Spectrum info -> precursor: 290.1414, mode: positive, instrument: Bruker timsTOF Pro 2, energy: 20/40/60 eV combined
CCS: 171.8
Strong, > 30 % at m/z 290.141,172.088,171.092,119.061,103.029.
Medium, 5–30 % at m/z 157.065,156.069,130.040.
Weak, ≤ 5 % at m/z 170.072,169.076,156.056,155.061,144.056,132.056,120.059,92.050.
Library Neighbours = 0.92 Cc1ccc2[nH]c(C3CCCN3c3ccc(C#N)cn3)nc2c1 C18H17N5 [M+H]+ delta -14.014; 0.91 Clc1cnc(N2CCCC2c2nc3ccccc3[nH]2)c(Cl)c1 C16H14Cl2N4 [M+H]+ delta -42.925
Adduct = [M+H]+
Formula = C17H15N5
Groups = nitrile; benzene ring; pyridine; pyrrolidine; imidazole
Smiles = N1(c2ccc(C#N)cn2)CCCC1c1nc2ccccc2[nH]1
